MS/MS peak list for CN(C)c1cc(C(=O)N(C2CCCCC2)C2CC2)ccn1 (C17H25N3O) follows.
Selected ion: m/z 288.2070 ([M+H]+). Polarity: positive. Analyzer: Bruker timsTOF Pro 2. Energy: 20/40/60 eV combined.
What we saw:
[80.050,78] = C5H6N+
[107.063,101] = C6H7N2+
[121.077,60] = C7H9N2+
[122.085,298] = C7H10N2+
[136.100,51]
[149.108,68]
[151.124,119]
[161.108,67] = C10H13N2+
[178.135,124] = C10H16N3+
[206.129,137] = C11H16N3O+
[288.207,999] = C17H26N3O+
Collision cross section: 176.6
